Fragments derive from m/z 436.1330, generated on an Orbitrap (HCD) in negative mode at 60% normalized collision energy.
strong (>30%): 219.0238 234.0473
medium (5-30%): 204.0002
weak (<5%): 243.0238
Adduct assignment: [M-H]-. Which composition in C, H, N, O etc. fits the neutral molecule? C23H23N3O4S. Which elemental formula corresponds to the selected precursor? C23H22N3O4S-. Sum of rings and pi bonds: 14. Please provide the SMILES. CCOc1ccccc1NC(=O)Cc1csc2nc(-c3ccc(OC)c(OC)c3)cn12. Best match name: 2-[6-(3,4-DIMETHOXYPHENYL)IMIDAZO[2,1-B][1,3]THIAZOL-3-YL]-N-(2-ETHOXYPHENYL)ACETAMIDE.
